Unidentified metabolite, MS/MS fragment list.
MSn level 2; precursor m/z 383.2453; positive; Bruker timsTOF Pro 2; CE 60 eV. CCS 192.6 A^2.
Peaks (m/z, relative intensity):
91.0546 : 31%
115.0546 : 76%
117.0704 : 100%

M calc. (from [M+H]+): 383.2453 - 1.0073 = 382.2380 Da
Even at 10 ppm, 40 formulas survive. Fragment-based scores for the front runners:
C15H30N10S +1.2 ppm, 100%
C22H30N4O2 +3.0 ppm, 100%
C27H30N2 -7.5 ppm, 100%
C22H30N4O2 or C27H30N2? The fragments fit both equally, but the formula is C22H30N4O2 (+3.0 ppm, RDBE 10).
Diagnostic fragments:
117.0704 C9H9+, loss of C13H22N4O2
115.0546 C9H7+, loss of C13H24N4O2
91.0546 C7H7+, loss of C15H24N4O2; benzyl/tropylium
Fragment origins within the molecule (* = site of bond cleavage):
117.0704 *CC=Cc1ccccc1
115.0546 *CC=Cc1ccccc1
These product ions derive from CC(=O)N1CCC2C(C1)NC(=O)N2C1CCN(CC=Cc2ccccc2)CC1, molecular formula C22H30N4O2.
